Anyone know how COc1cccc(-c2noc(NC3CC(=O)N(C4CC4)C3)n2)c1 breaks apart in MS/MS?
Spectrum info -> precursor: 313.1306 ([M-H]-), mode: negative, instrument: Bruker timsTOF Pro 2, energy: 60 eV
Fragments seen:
MINOR (up to 5%):
190.061 [C9H8N3O2-] / 164.085 / 134.026 / 123.045 / 119.037 [C5H3N4-] / 105.033 [C7H5O-] / 92.024 [C4H2N3-]
INTERMEDIATE (5 to 30%):
175.038 / 132.033 [C7H4N2O-] / 107.049 [C7H7O-]
DOMINANT (over 30%):
118.030 / 104.038 [C6H4N2-]
CCS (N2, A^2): 181.6
